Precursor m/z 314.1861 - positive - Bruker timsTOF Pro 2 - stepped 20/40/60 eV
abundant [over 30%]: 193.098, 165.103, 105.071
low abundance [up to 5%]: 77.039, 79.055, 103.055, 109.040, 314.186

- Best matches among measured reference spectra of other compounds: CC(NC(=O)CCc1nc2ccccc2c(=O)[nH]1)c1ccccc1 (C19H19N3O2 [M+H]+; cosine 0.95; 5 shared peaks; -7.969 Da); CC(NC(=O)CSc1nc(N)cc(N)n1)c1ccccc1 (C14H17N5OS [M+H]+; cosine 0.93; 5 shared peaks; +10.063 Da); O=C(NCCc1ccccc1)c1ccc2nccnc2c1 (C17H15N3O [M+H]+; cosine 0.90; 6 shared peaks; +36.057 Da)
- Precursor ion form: [M+H]+
- Elemental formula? C18H23N3O2
- Annotate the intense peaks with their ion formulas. 193.098 C10H13N2O2+, 165.103 C9H13N2O+, 105.071 C8H9+, 103.055 C8H7+, 79.055 C6H7+, 77.039 C6H5+
- Are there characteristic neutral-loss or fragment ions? 77.039 = phenyl
- In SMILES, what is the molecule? Cc1ccc(CNC(=O)Cn2nc(C(C)(C)C)ccc2=O)cc1
